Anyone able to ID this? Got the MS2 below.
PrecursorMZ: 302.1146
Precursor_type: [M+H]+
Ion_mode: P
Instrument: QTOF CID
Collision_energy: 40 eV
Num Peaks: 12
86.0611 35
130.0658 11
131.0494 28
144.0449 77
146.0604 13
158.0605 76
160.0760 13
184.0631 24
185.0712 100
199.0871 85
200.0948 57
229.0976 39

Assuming [M+H]+, what neutral mass results? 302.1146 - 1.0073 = 301.1073 Da.
10 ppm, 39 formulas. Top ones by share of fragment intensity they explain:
C8H12F5N7 -0.4 ppm, 94%
C16H11N7 -0.9 ppm, 87%
C15H15N3O4 +3.5 ppm, 100%
C13H12FN7O -4.7 ppm, 100%
C9H16N7O3P +7.0 ppm, 96%
Tied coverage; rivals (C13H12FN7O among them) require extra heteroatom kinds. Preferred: C15H15N3O4, +3.5 ppm, RDBE 10.
Assign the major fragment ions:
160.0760 C10H10NO+, loss of C5H6N2O3
158.0605 C10H8NO+, loss of C5H8N2O3
144.0449 C9H6NO+, loss of C6H10N2O3
131.0494 C9H7O+, loss of C6H9N3O3
86.0611 C4H8NO+, loss of C11H8N2O3
Which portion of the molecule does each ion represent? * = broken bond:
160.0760 *c1cccc(C2CN(*)CCO2)c1
158.0605 *c1cccc(C2CN(*)CCO2)c1
86.0611 *C1CN(*)CCO1
Answer: C15H15N3O4, O=C(O)c1cnc(N2CCOC(c3cccc(O)c3)C2)cn1
